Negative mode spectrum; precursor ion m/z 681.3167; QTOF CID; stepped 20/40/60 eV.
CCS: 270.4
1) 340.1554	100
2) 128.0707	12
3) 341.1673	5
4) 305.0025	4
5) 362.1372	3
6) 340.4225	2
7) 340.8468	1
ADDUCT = [2M-H]-
NEUTRAL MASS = 341.1627
FORMULA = C20H23NO4
FRAGMENTS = 340.1554 C20H22NO4-; 128.0707 C6H10NO2-
GROUPS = carboxylic acid, amide, benzene ring
SMILES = c1(CC(CNC(=O)C2CCCCO2)C(=O)O)ccc2ccccc2c1
